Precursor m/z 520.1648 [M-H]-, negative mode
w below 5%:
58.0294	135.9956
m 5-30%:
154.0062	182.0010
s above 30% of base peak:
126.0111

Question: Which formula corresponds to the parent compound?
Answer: C28H28ClN3O5
Question: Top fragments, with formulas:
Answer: 182.0010 C8H5ClNO2-, 154.0062 C7H5ClNO-, 126.0111 C6H5ClN-
Question: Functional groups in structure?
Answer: carboxylic acid, amide, tertiary amine, benzene ring, piperazine, aryl chloride
Question: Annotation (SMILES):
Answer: O=C(COCC(=O)N1CCN(C(c2ccccc2)c2ccccc2)CC1)Nc1ccc(Cl)cc1C(=O)O
Question: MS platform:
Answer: Orbitrap ID-X
Question: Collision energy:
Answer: NCE 60
